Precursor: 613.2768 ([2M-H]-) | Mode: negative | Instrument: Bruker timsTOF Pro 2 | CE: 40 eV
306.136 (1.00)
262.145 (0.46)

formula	C16H21NO5
precursor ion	C32H41N2O10-
groups	carboxylic acid; amide; methoxy; benzene ring
name	3-(methoxymethyl)-5-(2-methyloxane-4-amido)benzoic acid
smiles	COCc1cc(NC(=O)C2CCOC(C)C2)cc(C(=O)O)c1
